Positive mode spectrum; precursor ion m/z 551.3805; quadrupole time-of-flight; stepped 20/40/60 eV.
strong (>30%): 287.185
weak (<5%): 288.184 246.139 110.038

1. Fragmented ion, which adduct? [2M+Na]+
2. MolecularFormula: C14H24N4O
3. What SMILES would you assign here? Cn1cc(CCNC(=O)NC2CCCCCC2)cn1
